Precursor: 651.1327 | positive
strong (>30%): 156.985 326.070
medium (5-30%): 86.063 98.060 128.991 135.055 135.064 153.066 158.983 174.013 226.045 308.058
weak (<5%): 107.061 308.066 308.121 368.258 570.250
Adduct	[2M+H]+
Neutral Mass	325.0629
Formula	C14H13ClFN3O3
Groups	amide, benzene ring, pyrazole, aryl fluoride, aryl chloride
Smiles	O=C(NC1COCC1Oc1cn[nH]c1)c1cccc(F)c1Cl
Instrument	Bruker timsTOF Pro 2
Collision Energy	60 eV
Ccs	236.2
